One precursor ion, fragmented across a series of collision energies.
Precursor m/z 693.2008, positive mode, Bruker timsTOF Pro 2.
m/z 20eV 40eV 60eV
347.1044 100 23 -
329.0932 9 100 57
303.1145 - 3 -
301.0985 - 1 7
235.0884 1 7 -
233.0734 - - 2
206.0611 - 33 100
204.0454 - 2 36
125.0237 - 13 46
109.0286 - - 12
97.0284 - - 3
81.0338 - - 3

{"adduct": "[2M+H]+", "formula": "C17H15FN2O5", "smiles": "O=C(O)c1ccc(CNC(=O)c2cc(N3CCCC3=O)ccc2F)o1", "name": "5-({[2-fluoro-5-(2-oxopyrrolidin-1-yl)phenyl]formamido}methyl)furan-2-carboxylic acid"}
